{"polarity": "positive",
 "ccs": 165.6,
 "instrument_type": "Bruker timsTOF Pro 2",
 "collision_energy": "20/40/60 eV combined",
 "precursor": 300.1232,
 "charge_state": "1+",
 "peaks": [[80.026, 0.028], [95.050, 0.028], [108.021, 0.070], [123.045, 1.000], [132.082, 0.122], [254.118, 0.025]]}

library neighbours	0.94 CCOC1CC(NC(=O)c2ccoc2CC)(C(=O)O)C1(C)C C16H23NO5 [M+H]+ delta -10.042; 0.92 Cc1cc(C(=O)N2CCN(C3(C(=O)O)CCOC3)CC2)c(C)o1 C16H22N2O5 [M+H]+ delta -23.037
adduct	[M+H]+
neutral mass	299.1158
formula	C17H17NO4
precursor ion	C17H18NO4+
smiles	C(C)c1occc1C(=O)N1CCc2ccccc2C1C(=O)O
name	2-(2-ethylfuran-3-carbonyl)-1,2,3,4-tetrahydroisoquinoline-1-carboxylic acid
